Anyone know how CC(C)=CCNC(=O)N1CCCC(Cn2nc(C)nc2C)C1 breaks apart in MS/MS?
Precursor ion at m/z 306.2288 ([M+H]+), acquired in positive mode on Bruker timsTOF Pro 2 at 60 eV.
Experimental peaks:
strong (>30%): 221.1402 79.0543 98.0716 81.0698 98.0967 136.0875 77.0383
medium (5-30%): 69.0700 69.0443 96.0804 70.0649 82.0287
CCS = 177.8
